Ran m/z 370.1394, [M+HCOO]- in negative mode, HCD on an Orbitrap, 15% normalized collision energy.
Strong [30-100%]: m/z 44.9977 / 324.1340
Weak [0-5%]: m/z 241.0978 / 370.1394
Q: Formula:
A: C18H19N3O3
Q: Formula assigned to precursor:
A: C19H20N3O5-
Q: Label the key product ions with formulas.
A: 324.1340 C18H18N3O3-
Q: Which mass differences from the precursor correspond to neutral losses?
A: CH2O2 (formic acid from the adduct) to 324.1340
Q: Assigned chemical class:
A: Pyridines and derivatives / Pyridinecarboxylic acids and derivatives
Q: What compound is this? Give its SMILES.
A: CNC(=O)c1cc(C(=O)NC2CC2)cn(Cc2ccccc2)c1=O
